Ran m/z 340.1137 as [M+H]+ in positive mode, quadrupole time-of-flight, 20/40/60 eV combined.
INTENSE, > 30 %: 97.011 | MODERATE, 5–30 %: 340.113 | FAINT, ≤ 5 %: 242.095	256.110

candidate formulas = C10H13F4N7O2 (-0.8 ppm), C13H23FNO4PS (-1.5 ppm), C20H15F2NO2 (-2.0 ppm), C15H18FN3O3S (+3.3 ppm), C8H21ClF2N5O3P (+7.6 ppm); 74 CHNOPSFCl formulas within 10 ppm
formula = C15H18FN3O3S
smiles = COc1cc(C(=O)NCC2CC(F)CN2Cc2cccs2)on1
name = N-{[(2S,4S)-4-fluoro-1-[(thiophen-2-yl)methyl]pyrrolidin-2-yl]methyl}-3-methoxy-1,2-oxazole-5-carboxamide
